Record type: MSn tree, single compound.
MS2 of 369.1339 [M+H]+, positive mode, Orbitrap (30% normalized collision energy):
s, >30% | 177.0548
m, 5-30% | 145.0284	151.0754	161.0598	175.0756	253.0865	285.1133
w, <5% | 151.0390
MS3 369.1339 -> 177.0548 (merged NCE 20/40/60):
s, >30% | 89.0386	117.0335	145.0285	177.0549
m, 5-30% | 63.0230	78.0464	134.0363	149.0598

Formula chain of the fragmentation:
C21H21O6+ -(C11H12O3)-> C10H9O3+
Q: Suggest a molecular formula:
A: C21H20O6
Q: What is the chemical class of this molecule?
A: Linear diarylheptanoids
Q: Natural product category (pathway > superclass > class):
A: Shikimates and Phenylpropanoids / Diarylheptanoids
Q: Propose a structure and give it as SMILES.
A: COc1cc(C=CC(=O)CC(=O)C=Cc2ccc(O)c(OC)c2)ccc1O
Q: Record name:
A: curcumin
Q: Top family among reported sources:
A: Zingiberaceae
